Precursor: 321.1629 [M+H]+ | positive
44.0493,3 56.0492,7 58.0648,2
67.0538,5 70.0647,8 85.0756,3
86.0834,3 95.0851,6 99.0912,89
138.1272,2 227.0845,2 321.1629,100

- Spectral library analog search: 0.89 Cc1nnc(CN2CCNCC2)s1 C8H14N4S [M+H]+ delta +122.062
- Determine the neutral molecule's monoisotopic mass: 320.1558
- Proposed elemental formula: C17H24N2O2S
- Identify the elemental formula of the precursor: C17H25N2O2S+
- Main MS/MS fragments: 99.0912 C5H11N2+, 70.0647 C4H8N+, 56.0492 C3H6N+
- Which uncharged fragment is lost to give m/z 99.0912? C12H14O2S
- RDB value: 7
- Tentative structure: O=S(=O)(c1ccccc1)N1CCN(CC2CC=CCC2)CC1
- What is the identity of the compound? 1-(cyclohex-3-en-1-ylmethyl)-4-(phenylsulfonyl)piperazine
- MS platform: Orbitrap ID-X
- Which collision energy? merged NCE 20/45/60
